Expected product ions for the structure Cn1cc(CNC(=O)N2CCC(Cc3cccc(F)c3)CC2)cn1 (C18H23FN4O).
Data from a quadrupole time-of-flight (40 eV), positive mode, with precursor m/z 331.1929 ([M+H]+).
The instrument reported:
- > 30 %: 138.0666 [C6H8N3O+],95.0609 [C5H7N2+],109.0452 [C7H6F+]
- 5–30 %: 83.0609 [C4H7N2+],135.0611 [C9H8F+],220.1140 [C13H15FNO+],194.1348 [C12H17FN+],192.1191 [C12H15FN+],149.0768 [C10H10F+]
- ≤ 5 %: 175.0922 [C12H12F+],177.1076 [C12H14F+],147.0607 [C10H8F+],123.0607 [C8H8F+],163.0923 [C11H12F+]
